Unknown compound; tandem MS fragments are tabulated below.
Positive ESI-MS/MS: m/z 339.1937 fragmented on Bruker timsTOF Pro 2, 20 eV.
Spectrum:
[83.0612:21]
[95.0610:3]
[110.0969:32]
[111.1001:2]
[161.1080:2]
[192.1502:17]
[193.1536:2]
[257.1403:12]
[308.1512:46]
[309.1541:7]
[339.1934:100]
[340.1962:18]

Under [M+H]+, neutral M equals 339.1937 - 1.0073 = 338.1864 Da.
Even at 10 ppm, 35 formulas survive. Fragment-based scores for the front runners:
C10H24ClFN10 +1.9 ppm, 68%
C18H22N6O +2.7 ppm, 69%
C14H27FN2O6 +3.3 ppm, 55%
C18H30N2S2 +4.1 ppm, 59%
Equal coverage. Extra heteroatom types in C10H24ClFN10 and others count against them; C18H22N6O stands (+2.7 ppm, RDBE 11).
Explaining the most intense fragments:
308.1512 C17H18N5O+, loss of methylamine (CH5N)
257.1403 C14H17N4O+, loss of C4H6N2
192.1502 C11H18N3+, loss of C7H5N3O
110.0969 C7H12N+, loss of C11H11N5O
95.0610 C5H7N2+, loss of C13H16N4O
83.0612 C4H7N2+, loss of C14H16N4O
Bond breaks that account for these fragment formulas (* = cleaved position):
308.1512 *CCCC(CNC(=O)c1ccc(C#N)cn1)C(*)c1cncn1C
257.1403 *C1C(CNC(=O)c2ccc(C#N)cn2)CCCN1C
192.1502 *CC1CCCN(C)C1c1cncn1C
110.0969 *CC1CCCN(C)C1*
Conclusion: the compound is C1CC(CNC(=O)c2ccc(C#N)cn2)C(c2cncn2C)N(C)C1, formula C18H22N6O.
